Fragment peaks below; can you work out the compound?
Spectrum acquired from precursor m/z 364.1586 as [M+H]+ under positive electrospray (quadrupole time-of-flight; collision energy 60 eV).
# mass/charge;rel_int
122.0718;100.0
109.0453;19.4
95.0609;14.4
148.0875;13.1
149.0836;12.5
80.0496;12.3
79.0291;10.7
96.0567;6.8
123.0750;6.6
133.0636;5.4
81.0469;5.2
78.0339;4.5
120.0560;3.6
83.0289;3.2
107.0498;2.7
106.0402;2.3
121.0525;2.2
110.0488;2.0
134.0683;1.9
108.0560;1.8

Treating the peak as [M+H]+ leaves a neutral of 364.1586 - 1.0073 = 363.1513 Da.
Note: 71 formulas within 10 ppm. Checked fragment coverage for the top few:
C18H23FN3O2P +0.4 ppm, 99%
C14H20F3N5O3 -1.4 ppm, 100%
C17H19F2N5O2 +1.8 ppm, 100%
C15H24F2N3O3P -2.8 ppm, 100%
C17H19F2N5O2 and C14H20F3N5O3 tie on the fragments. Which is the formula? C17H19F2N5O2 (+1.8 ppm, RDBE 10).
Interpretation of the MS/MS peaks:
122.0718 C6H8N3+, loss of C11H12F2N2O2
120.0560 C6H6N3+, loss of C11H14F2N2O2
109.0453 C7H6F+, loss of C10H14FN5O2
95.0609 C5H7N2+, loss of C12H13F2N3O2
80.0496 C5H6N+, loss of C12H14F2N4O2
79.0291 C4H3N2+, loss of C13H17F2N3O2
78.0339 C5H4N+, loss of C12H16F2N4O2
Cleaved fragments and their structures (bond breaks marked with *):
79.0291 *c1ncccn1
The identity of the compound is O=C(NCc1ccccc1OC(F)F)N1CCN(c2ncccn2)CC1, formula C17H19F2N5O2.
